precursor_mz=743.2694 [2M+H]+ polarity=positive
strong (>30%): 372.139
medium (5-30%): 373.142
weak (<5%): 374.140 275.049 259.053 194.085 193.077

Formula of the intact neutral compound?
C19H21N3O3S
Compound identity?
4-(3-{imidazo[1,2-a]pyridin-2-yl}benzenesulfonyl)-2,6-dimethylmorpholine
Molecular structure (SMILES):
CC1CN(S(=O)(=O)c2cccc(-c3cn4ccccc4n3)c2)CC(C)O1
Instrument:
Bruker timsTOF Pro 2
Which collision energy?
20/40/60 eV combined
CCS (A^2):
265.8
